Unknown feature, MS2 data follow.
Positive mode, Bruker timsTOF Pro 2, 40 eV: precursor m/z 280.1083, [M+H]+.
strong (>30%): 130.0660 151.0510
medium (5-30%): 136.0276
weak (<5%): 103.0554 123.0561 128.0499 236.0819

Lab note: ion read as [M+H]+, so M = 280.1083 - 1.0073 = 279.1010 Da.
At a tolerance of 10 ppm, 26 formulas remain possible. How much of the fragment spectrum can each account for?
C7H15FN7O2P +0.5 ppm, 98%
C16H13N3O2 +0.9 ppm, 100%
C13H14FN3O3 -3.2 ppm, 98%
C11H14ClN7 +3.9 ppm, 98%
Formula C16H13N3O2 matches the most product ion signal (+0.9 ppm, 12 rings plus double bonds).
Interpretation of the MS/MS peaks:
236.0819 C14H10N3O+, loss of C2H4O
151.0510 C7H7N2O2+, loss of C9H7N
136.0276 C6H4N2O2+, loss of C10H10N
130.0660 C9H8N+, loss of C7H6N2O2
123.0561 C6H7N2O+, loss of C10H7NO
Assigned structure COc1ccncc1NC(=O)c1nccc2ccccc12; molecular formula C16H13N3O2.
